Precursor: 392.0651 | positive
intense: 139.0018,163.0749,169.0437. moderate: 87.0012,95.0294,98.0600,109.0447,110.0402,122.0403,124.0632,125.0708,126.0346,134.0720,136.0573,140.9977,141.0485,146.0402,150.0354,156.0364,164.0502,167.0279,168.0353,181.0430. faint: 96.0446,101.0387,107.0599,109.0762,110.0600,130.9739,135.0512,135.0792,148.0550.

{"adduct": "[M+H]+", "formula": "C16H14FN5O2S2", "fragments": "141.0485 C6H9N2S+, 122.0403 C7H5FN+, 95.0294 C6H4F+", "smiles": "Cc1nc(SCc2nnc(C(=O)Nc3ccc(F)cc3)s2)nc(O)c1C", "instrument": "Bruker timsTOF Pro 2", "collision_energy": "60 eV", "ccs": "194.7"}
